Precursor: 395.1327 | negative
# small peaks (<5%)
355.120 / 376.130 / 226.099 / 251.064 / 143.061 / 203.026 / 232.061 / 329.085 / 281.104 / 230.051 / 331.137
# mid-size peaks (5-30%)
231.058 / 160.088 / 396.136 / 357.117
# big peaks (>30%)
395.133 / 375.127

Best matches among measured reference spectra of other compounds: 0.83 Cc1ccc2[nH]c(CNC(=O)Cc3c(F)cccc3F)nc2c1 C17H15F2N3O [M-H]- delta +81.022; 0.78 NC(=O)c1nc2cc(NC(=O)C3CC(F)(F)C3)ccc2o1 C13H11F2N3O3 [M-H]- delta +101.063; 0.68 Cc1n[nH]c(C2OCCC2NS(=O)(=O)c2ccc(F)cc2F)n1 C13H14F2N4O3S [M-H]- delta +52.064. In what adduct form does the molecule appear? [M-H]-. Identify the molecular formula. C21H18F2N4O2. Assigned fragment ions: 375.127 C21H16FN4O2-, 355.120 C21H15N4O2-, 231.058 C12H8FN2O2-, 160.088 C9H10N3-. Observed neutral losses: FH (hydrogen fluoride) to 375.127. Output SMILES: CC(NC(=O)CCc1ncc(-c2c(F)cccc2F)o1)c1nc2ccccc2[nH]1. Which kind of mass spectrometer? Bruker timsTOF Pro 2. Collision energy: 20 eV. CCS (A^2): 183.0.
